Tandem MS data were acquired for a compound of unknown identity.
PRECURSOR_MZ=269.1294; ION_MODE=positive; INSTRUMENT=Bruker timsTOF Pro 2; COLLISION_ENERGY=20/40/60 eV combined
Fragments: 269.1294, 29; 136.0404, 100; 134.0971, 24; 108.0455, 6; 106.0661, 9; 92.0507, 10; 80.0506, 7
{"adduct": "[M+H]+", "formula": "C16H16N2O2", "name": "2-methyl-5-(1,2,3,4-tetrahydroquinoline-1-carbonyl)-1,4-dihydropyridin-4-one", "smiles": "Cc1cc(=O)c(C(=O)N2CCCc3ccccc32)c[nH]1"}
